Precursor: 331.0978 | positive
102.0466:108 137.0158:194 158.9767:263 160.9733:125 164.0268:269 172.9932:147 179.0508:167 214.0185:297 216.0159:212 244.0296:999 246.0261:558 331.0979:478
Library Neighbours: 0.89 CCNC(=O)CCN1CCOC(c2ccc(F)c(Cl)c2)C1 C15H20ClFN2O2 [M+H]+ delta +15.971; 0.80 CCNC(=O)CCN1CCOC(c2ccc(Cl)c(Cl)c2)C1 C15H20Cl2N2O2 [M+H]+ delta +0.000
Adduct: [M+H]+
Formula: C15H20Cl2N2O2
Fragments: 244.0296 C11H12Cl2NO+, 214.0185 C10H10Cl2N+, 172.9932 C8H7Cl2+, 164.0268 C9H7ClN+, 158.9767 C7H5Cl2+, 137.0158 C8H6Cl+, 102.0466 C8H6+
Smiles: CN(C)C(=O)CCN1CCOC(c2ccc(Cl)c(Cl)c2)C1
Instrument: Bruker timsTOF Pro 2
Collision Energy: stepped 20/40/60 eV
Ccs: 172.2
